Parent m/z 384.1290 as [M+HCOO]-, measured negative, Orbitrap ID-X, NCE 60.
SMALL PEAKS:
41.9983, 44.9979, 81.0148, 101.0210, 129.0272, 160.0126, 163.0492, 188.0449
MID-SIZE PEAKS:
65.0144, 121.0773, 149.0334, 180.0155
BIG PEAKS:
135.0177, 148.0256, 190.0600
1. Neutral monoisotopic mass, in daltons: 339.1307
2. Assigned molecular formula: C15H16F3N5O
3. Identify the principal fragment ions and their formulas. 190.0600 C7H7F3N3-; 135.0177 C4H2F3N2-; 65.0144 C3HN2-
4. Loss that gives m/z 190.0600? C9H10N2O3
5. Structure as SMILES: Cc1cc(NC(=O)N2CCn3nc(C(F)(F)F)cc3C2)cc(C)n1
